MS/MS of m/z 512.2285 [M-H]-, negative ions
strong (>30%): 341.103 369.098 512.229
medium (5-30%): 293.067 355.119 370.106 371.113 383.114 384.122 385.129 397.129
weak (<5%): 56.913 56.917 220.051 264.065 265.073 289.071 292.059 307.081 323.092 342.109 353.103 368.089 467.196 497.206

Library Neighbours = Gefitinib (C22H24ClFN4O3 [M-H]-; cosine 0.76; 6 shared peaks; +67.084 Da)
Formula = C29H31N5O4
Fragments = 383.114 C22H15N4O3-; 369.098 C21H13N4O3-; 341.103 C20H13N4O2-
Class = Anilides
Groups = amide, methoxy, tertiary amine, aniline nitrogen, benzene ring, morpholine, pyrimidine
Smiles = COc1cc2c(Nc3ccc(NC(=O)c4ccccc4)cc3)ncnc2cc1OCCCN1CCOCC1
Instrument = Orbitrap ID-X
Collision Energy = stepped or merged NCE 20/45/60
